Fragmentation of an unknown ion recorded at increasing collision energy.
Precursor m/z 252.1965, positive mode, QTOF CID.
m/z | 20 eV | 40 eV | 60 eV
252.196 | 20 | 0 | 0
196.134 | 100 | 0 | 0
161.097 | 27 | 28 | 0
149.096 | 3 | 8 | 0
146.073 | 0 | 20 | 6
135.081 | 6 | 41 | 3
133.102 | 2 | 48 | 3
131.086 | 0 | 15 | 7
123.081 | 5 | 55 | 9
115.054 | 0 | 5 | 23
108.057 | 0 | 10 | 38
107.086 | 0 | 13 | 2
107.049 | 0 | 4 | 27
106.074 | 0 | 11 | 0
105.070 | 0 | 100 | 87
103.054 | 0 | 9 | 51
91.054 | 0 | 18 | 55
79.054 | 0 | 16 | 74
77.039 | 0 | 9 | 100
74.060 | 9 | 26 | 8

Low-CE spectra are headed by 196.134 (C11H18NO2+); high-CE spectra are headed by 77.039 (C6H5+).
Q: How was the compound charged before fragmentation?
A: [M+H]+
Q: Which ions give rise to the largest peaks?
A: 196.134 C11H18NO2+, 161.097 C11H13O+, 146.073 C10H10O+, 135.081 C9H11O+, 133.102 C10H13+, 131.086 C10H11+, 123.081 C8H11O+, 115.054 C9H7+
Q: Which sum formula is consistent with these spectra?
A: C15H25NO2
Q: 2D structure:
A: Cc1cc(C)cc(OCC(O)CNC(C)(C)C)c1
